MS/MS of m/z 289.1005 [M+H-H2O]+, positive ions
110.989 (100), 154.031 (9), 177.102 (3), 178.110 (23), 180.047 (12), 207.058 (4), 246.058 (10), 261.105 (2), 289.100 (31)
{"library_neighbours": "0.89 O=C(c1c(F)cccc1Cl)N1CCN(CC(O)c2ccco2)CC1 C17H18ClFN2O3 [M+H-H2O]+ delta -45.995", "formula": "C15H18N2O3S", "precursor_ion": "C15H17N2O2S+", "smiles": "O=C(c1cccs1)N1CCN(CC(O)c2ccco2)CC1", "instrument": "Orbitrap ID-X", "collision_energy": "NCE 30"}
